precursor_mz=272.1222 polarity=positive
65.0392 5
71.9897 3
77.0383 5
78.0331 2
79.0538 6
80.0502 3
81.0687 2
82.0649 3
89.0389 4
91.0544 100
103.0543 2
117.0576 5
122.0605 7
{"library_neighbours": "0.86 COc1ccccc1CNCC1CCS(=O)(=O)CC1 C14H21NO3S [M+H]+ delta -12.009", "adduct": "[M+H-NH3]+", "candidate_formulas": "C15H20N4S (+2.1 ppm), C13H22FN2O2P (+4.1 ppm), C14H24O4S (+6.7 ppm), C17H21ClN2 (+7.4 ppm); 19 CHNOPSFCl formulas within 10 ppm", "formula": "C15H20N4S", "smiles": "CC1(CN)CCN(c2nnc(Cc3ccccc3)s2)C1", "instrument": "Bruker timsTOF Pro 2", "collision_energy": "60 eV", "ccs": "164.1"}
